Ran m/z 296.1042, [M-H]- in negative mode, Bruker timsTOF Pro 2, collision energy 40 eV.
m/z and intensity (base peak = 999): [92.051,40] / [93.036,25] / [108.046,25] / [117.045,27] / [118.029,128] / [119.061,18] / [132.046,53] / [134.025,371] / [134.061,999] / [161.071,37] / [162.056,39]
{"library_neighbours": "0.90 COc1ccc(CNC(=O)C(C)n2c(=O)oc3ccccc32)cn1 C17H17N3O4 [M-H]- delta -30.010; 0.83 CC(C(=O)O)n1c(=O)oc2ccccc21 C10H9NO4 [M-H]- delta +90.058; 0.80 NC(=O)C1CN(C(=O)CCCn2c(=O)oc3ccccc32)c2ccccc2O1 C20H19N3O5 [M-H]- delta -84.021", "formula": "C16H15N3O3", "fragments": "162.056 C9H8NO2-; 161.071 C9H9N2O-; 134.061 C8H8NO-; 134.025 C7H4NO2-; 132.046 C8H6NO-; 118.029 C7H4NO-; 92.051 C6H6N-", "groups": "amide, benzene ring, pyridine", "smiles": "CC(C(=O)NCc1cccnc1)n1c(=O)oc2ccccc21"}
